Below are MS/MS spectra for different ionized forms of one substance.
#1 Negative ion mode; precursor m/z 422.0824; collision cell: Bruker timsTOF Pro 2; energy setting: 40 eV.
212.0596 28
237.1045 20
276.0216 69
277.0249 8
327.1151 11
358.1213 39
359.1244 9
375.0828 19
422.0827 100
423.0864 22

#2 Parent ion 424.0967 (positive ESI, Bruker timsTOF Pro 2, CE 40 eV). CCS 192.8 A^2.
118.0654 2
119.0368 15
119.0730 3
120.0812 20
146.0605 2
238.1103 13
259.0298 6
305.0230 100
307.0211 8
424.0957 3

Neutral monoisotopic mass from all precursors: 423.0897 from 422.0824 as [M-H]-; 423.0894 from 424.0967 as [M+H]+.
What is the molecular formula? C21H17N3O5S
Determine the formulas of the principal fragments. from the [M-H]- precursor, 375.0828 C21H15N2O3S-, 237.1045 C15H13N2O-
Please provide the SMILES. O=C(c1ccc(NS(=O)(=O)c2cccc([N+](=O)[O-])c2)cc1)N1CCc2ccccc21
